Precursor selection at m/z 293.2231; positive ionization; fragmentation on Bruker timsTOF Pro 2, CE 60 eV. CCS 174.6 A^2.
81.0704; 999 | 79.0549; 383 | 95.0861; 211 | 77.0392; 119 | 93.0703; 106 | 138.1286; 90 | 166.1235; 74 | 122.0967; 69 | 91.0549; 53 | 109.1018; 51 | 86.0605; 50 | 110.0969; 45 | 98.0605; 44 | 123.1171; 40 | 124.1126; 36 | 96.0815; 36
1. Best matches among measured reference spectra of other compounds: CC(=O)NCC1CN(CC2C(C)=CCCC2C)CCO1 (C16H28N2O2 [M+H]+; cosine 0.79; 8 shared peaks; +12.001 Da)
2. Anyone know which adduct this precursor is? [M+H]+
3. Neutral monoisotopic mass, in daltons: 292.2151
4. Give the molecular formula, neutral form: C17H28N2O2
5. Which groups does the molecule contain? urea; pyrrolidine
6. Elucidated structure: O=C(NC1CC12CCOCC2)N1CCC2(CCCCC2)C1
